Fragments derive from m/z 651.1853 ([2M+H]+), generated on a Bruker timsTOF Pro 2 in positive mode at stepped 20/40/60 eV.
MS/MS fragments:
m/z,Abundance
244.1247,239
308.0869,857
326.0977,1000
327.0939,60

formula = C14H16FN3O3S
smiles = O=S(=O)(Nc1c(F)cccc1CO)c1cn2c(n1)CCCC2
